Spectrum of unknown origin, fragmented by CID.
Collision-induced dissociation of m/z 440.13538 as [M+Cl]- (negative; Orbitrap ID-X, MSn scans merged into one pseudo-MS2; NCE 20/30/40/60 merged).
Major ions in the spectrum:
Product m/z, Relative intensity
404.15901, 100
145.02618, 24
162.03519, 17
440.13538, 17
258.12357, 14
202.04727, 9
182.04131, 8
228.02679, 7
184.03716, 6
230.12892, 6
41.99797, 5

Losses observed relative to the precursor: ClH (hydrogen chloride) to 404.15901. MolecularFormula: C21H22F3N3O2. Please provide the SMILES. O=C(CNC(=O)c1cccc(C(F)(F)F)c1)NC1CCN(Cc2ccccc2)C1.
